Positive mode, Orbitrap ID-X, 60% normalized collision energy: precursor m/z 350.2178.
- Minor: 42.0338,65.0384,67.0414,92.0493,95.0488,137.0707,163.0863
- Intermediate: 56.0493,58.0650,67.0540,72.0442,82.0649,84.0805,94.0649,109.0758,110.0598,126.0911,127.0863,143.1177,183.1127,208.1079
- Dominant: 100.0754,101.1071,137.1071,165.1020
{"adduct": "[M+H]+", "formula": "C17H27N5O3", "smiles": "CCc1n[nH]c(=O)c(CNC(=O)N2CCCN(C(C)=O)CC2)c1CC"}
